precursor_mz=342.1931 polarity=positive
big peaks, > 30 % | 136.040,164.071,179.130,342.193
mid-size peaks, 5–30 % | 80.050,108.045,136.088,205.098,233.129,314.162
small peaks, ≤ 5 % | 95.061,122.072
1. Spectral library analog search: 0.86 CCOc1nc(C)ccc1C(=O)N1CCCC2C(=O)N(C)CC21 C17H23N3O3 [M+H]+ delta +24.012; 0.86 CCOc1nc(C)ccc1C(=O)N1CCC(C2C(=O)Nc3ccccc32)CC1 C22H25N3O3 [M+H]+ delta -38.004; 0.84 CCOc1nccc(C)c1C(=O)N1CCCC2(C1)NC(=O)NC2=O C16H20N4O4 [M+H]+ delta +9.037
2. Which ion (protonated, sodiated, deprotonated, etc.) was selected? [M+H]+
3. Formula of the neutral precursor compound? C18H23N5O2
4. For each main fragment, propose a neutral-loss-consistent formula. 233.129 C13H17N2O2+, 205.098 C11H13N2O2+, 179.130 C9H15N4+, 164.071 C9H10NO2+, 136.088 C7H10N3+, 136.040 C7H6NO2+, 108.045 C6H6NO+, 80.050 C5H6N+
5. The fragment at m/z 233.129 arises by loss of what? C5H7N3
6. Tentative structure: CCOc1nc(C)ccc1C(=O)N1CCN(c2ccnc(C)n2)CC1
7. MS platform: Bruker timsTOF Pro 2
8. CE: stepped 20/40/60 eV
9. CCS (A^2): 190.4
